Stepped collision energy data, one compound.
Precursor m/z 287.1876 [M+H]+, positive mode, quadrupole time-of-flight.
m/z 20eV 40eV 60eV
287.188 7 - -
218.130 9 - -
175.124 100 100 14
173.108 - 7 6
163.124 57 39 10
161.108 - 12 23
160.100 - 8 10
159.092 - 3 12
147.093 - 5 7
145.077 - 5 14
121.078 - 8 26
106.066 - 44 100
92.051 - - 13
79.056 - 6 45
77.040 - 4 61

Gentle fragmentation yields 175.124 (C11H15N2+) as the main ion, while stronger fragmentation makes 106.066 (C7H8N+) the main ion.
What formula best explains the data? C16H22N4O. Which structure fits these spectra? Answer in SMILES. C1CCCN1c1nc(C)ccc1CNC(=O)NCC#CC. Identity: 3-(but-2-yn-1-yl)-1-{[6-methyl-2-(pyrrolidin-1-yl)pyridin-3-yl]methyl}urea.
